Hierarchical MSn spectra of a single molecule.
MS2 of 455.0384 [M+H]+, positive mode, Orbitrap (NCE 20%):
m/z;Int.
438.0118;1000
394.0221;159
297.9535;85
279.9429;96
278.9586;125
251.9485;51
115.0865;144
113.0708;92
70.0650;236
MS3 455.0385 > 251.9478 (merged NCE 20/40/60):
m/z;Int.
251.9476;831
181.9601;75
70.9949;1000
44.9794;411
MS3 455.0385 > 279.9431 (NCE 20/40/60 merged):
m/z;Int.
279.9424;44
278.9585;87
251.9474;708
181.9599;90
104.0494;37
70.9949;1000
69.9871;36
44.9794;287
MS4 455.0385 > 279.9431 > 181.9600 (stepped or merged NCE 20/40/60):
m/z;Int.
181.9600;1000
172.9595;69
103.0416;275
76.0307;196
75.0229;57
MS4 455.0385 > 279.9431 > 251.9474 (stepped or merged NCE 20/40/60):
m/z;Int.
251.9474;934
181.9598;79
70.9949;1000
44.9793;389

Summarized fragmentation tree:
C17H20BrN4O4S+ -(C7H13N3O4)-> C10H7BrNS+
C17H20BrN4O4S+ -(C6H13N3O3)-> C11H7BrNOS+ -(CO)-> C10H7BrNS+
formula	C17H19BrN4O4S
smiles	NC(=O)NCCCC(NC(=O)Cc1csc(-c2cccc(Br)c2)n1)C(=O)O
